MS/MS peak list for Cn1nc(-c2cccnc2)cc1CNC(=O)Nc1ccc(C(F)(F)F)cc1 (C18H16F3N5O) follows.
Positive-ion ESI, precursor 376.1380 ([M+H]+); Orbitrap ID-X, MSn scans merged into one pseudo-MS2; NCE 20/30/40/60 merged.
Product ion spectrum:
65.0385: 16%
113.0396: 8%
115.0353: 11%
123.0352: 12%
125.0196: 5% C7H3F2+
142.0462: 100% C7H6F2N+
172.0869: 39% C10H10N3+
173.0948: 7% C10H11N3+
189.1134: 20% C10H13N4+
215.0928: 53% C11H11N4O+
356.1312: 23% C18H16F2N5O+
376.1374: 58% C18H17F3N5O+
